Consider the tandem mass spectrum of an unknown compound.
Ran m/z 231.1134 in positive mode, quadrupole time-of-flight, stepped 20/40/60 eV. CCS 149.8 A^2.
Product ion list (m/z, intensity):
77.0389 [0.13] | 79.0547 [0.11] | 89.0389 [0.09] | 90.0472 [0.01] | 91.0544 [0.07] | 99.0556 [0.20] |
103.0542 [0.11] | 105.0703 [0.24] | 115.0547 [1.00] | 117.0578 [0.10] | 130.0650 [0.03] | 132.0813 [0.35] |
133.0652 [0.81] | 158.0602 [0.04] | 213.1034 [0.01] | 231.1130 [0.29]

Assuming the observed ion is [M+H-H2O]+, M is 231.1134 + 17.0033 = 248.1167 Da.
10 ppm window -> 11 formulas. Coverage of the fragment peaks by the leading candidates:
C10H17FN2O4 -2.2 ppm, 24%
C13H16N2O3 +2.4 ppm, 100%
C11H21O4P -4.3 ppm, 17%
C8H17ClN6O +5.8 ppm, 42%
C7H17N6O2P +6.6 ppm, 94%
Highest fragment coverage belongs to C13H16N2O3, which deviates by +2.4 ppm and has RDBE 7.
Working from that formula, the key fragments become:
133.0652 C9H9O+, loss of C4H6N2O
132.0813 C9H10N+, loss of C4H5NO2
115.0547 C9H7+, loss of C4H8N2O2
105.0703 C8H9+, loss of C5H6N2O2
99.0556 C4H7N2O+, loss of C9H8O
79.0547 C6H7+, loss of C7H8N2O2
77.0389 C6H5+, loss of C7H10N2O2; phenyl
Substructures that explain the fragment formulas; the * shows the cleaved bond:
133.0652 *C1c2ccccc2CC1O
132.0813 *NC1c2ccccc2CC1*
115.0547 *C1Cc2ccccc2C1*
79.0547 *c1ccccc1*
Top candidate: N'-[(1R,2S)-2-hydroxy-2,3-dihydro-1H-inden-1-yl]-N-methylpropanediamide, C13H16N2O3, SMILES O=C(CC(=O)NC)NC1c2ccccc2CC1O
